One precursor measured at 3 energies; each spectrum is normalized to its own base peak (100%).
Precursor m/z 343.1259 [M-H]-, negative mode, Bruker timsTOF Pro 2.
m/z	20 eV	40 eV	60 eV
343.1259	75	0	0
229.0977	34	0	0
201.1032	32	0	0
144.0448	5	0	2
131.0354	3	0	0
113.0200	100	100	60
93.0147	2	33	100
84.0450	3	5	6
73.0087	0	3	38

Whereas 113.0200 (C6H3F2-) is the most intense fragment under gentle conditions, 93.0147 (C6H2F-) prevails under harsh ones.
Determine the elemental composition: C19H18F2N2O2. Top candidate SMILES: c1(F)c(F)cccc1C(=O)NCc1ccccc1CN1CCCC1=O.
